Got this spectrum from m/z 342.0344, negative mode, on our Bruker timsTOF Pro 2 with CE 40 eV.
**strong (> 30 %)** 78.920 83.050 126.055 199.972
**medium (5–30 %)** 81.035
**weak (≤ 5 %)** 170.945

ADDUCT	[M-H]-
PRECURSOR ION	C14H17BrNO4-
FRAGMENTS	199.972 C7H7BrNO-, 126.055 C6H8NO2-, 83.050 C5H7O-, 81.035 C5H5O-, 78.920 Br-
DIAGNOSTIC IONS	78.920 = bromide
FORMULA	C14H18BrNO4
GROUPS	carboxylic acid, amide, methoxy, benzene ring, aryl bromide
SMILES	COc1ccc(Br)cc1CNC(=O)CCCCC(=O)O
